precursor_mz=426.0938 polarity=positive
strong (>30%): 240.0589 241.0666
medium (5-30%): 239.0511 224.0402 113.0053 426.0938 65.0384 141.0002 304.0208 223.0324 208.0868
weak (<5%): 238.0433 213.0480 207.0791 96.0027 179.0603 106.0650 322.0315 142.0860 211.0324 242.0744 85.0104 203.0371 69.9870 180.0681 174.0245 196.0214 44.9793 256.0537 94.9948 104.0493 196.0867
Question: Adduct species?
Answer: [M+H]+
Question: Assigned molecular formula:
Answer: C21H19N3O3S2
Question: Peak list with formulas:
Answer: 240.0589 C13H10N3S+, 113.0053 C5H5OS+, 65.0384 C5H5+
Question: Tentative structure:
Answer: c1ccc(S(=O)(=O)Nc2cccc(-c3nc4cccnc4s3)c2C)c(OCC)c1
Question: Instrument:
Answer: Orbitrap ID-X, MSn scans merged into one pseudo-MS2
Question: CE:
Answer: NCE 20/30/40/60 merged
